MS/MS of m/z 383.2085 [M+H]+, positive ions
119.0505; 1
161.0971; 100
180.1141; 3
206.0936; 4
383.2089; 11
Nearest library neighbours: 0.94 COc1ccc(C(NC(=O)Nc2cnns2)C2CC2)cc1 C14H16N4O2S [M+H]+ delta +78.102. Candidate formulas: C18H35FO3S2 (+0.2 ppm), C21H26N4O3 (+1.9 ppm), C16H26F4N4O2 (+5.3 ppm), C11H27ClF4N8 (+7.6 ppm); 62 CHNOPSFCl formulas within 10 ppm. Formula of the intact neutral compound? C21H26N4O3. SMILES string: COc1ccc(C(NC(=O)Nc2cccnc2N2CCOCC2)C2CC2)cc1. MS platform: Bruker timsTOF Pro 2. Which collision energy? 20 eV. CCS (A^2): 192.6.
